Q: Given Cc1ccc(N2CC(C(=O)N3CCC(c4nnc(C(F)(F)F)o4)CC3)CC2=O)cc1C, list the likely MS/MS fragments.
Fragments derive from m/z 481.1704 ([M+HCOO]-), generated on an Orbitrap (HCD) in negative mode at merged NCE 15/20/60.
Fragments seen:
SHORT (0-5%): 68.9951 [CF3-], 98.0241 [C4H4NO2-]
MEDIUM (5-30%): 435.1642 [C21H22F3N4O3-], 112.0009
TALL (30-100%): 44.9976
